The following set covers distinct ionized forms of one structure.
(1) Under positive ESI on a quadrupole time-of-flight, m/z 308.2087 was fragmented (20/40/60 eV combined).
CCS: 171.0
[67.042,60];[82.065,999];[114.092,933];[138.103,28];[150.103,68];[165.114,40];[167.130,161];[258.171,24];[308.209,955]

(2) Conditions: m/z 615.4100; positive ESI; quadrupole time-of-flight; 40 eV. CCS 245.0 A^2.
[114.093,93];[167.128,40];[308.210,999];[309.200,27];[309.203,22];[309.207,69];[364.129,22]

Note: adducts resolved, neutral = 307.2014 from 308.2087 as [M+H]+; 307.2014 from 615.4100 as [2M+H]+.
{"formula": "C15H25N5O2", "fragments": "from the [2M+H]+ precursor, 308.210 C15H26N5O2+, 167.128 C8H15N4+, 114.093 C6H12NO+", "smiles": "COC1CC(C(=O)NCc2nnc3n2CCCCC3)N(C)C1"}
